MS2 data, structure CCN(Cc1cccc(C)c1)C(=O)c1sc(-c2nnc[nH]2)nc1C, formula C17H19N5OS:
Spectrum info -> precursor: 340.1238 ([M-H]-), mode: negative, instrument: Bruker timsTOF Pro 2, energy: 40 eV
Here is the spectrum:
s [30-100%]	93.0204 / 340.1236
m [5-30%]	164.0156 / 165.0235 / 191.0395 / 192.0105 / 192.0475 / 220.0296 / 312.0923
w [0-5%]	136.0090 / 163.0084 / 177.0238 / 178.0081 / 178.0324 / 191.0025 / 192.0358 / 234.0461
CCS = 189.1
